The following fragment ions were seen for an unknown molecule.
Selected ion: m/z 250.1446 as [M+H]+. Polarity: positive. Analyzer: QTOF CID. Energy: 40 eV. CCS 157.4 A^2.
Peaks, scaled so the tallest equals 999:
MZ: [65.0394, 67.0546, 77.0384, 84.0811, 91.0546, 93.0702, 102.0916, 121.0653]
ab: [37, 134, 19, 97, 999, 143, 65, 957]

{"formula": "C14H19NO3", "groups": "amide; alcohol; methoxy; benzene ring", "smiles": "COc1ccccc1CC(=O)NC1CCC(O)C1"}
